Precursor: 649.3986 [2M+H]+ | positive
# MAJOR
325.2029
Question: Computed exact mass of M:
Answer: 324.1950
Question: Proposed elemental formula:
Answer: C19H24N4O
Question: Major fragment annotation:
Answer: 325.2029 C19H25N4O+
Question: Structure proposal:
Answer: Cc1cccc(C2(C(=O)N3CCC(c4nnc[nH]4)C3)CCCC2)c1
Question: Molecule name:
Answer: 3-{1-[1-(3-methylphenyl)cyclopentanecarbonyl]pyrrolidin-3-yl}-4H-1,2,4-triazole
Question: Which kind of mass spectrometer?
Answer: Bruker timsTOF Pro 2
Question: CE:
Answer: 20 eV
Question: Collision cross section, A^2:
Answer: 263.0
